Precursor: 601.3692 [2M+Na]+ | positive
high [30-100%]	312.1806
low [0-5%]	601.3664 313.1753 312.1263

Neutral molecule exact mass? 289.1903. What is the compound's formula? C15H23N5O. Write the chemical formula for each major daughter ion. 312.1806 C15H23N5NaO+. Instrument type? Bruker timsTOF Pro 2. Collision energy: 20/40/60 eV combined. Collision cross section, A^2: 279.8.
